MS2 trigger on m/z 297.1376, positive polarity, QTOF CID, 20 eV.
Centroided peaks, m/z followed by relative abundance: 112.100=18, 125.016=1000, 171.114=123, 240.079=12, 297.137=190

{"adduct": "[M+H]+", "formula": "C15H21ClN2O2", "fragments": "171.114 C8H15N2O2+; 125.016 C7H6Cl+", "smiles": "CC1CN(C(=O)COCc2ccccc2Cl)CC(C)N1"}
